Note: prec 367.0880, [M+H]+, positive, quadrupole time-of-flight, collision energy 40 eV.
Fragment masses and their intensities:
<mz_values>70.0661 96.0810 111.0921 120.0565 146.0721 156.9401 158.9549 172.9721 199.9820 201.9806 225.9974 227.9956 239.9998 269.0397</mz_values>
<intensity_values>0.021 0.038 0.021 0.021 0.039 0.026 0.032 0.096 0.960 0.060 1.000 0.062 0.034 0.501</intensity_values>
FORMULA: C14H19BrN6O
SMILES: CCc1noc(C(C)N2CCN(c3ncncc3Br)CC2)n1
